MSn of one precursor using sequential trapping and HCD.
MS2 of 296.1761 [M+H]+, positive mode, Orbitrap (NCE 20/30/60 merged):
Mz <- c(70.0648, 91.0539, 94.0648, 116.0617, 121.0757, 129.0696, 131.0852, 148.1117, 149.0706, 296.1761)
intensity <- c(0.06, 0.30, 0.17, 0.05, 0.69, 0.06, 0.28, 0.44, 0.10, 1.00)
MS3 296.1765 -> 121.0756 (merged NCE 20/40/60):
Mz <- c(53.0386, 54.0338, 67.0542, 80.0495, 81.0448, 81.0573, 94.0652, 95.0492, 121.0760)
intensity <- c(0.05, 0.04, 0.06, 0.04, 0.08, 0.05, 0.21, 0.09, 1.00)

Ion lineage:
C18H22N3O+ -(C11H13NO)-> C7H9N2+
Formula: C18H21N3O
Smiles: O=C(C1CCc2[nH]ncc2C1)N1CCCC1c1ccccc1
